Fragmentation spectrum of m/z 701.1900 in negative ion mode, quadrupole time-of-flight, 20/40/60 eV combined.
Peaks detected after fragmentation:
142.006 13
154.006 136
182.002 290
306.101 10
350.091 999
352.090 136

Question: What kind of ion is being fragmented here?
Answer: [2M-H]-
Question: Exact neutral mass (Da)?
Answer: 351.0986
Question: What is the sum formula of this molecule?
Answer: C16H18ClN3O4
Question: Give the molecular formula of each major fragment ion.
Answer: 350.091 C16H17ClN3O4-, 182.002 C8H5ClNO2-, 154.006 C7H5ClNO-
Question: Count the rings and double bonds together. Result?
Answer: 9
Question: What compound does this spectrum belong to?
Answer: N-(1-acetylpiperidin-4-yl)-2-(6-chloro-2-oxo-2,3-dihydro-1,3-benzoxazol-3-yl)acetamide
Question: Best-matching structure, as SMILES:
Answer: CC(=O)N1CCC(NC(=O)Cn2c(=O)oc3cc(Cl)ccc32)CC1
